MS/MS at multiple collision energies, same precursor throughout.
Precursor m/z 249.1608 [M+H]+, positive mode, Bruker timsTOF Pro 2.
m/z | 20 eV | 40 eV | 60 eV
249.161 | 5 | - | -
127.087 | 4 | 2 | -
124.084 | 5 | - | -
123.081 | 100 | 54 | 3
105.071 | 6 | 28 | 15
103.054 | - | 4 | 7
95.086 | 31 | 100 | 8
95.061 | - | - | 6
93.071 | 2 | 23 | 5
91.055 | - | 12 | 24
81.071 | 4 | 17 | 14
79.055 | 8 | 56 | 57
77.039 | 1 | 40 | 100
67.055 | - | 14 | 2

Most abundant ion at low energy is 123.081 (C8H11O+); at high energy it is 77.039 (C6H5+).
Q: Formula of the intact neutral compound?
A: C14H20N2O2
Q: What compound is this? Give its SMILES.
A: CCc1onc(C)c1NC(=O)C1CC12CCCC2
